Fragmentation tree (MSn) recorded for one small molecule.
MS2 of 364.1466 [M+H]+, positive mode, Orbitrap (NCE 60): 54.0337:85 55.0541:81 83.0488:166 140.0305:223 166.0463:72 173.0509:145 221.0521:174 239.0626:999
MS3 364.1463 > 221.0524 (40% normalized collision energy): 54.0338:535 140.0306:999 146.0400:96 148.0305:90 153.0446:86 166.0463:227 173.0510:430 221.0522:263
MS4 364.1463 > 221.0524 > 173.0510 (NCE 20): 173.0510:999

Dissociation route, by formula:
C18H20F2N3O3+ -(C7H13NO2)-> C11H7F2N2O+ -(CHFO)-> C10H6FN2+
Based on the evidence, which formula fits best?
C18H19F2N3O3
Output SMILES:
Cc1cn(-c2c(F)cccc2F)nc1C(=O)N1CCOCC12CCOC2
